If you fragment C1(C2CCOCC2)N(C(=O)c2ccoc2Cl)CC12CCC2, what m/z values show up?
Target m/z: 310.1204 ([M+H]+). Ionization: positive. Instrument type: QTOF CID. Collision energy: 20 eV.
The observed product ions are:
mz_values <- c(81.0698, 93.0707, 105.0703, 119.0852, 121.1014, 128.9741, 135.1171, 146.0012, 147.1172, 158.0014, 165.1277, 310.1180)
intensity_values <- c(0.11, 0.18, 0.13, 0.16, 0.55, 0.68, 0.30, 0.42, 1.00, 0.31, 0.42, 0.22)
annotation <- c("C6H9+", "C7H9+", "C8H9+", "C9H11+", "C9H13+", "C5H2ClO2+", "C10H15+", "C5H5ClNO2+", "C11H15+", "C6H5ClNO2+", "C11H17O+", "C16H21ClNO3+")
Collision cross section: 169.6
